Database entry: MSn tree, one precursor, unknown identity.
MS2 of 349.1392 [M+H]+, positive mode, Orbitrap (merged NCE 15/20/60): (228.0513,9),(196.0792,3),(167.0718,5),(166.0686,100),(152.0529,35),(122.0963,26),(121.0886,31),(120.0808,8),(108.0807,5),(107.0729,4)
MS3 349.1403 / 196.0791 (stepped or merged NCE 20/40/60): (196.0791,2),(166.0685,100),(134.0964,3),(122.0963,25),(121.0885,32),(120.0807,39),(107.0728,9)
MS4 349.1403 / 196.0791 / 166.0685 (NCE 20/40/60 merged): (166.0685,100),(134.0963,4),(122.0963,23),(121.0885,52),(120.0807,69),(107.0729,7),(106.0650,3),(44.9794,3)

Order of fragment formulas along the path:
C18H25N2OS2+, minus C8H11NS gives C10H14NOS+, minus CH2O gives C9H12NS+
formula	C18H24N2OS2
smiles	CN(C)c1ccc(SCOCSc2ccc(N(C)C)cc2)cc1
